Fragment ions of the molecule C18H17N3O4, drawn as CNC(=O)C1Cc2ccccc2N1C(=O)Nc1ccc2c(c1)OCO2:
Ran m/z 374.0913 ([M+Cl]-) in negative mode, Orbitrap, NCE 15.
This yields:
medium (5–30 %): 201.066 | large (> 30 %): 175.087 338.114
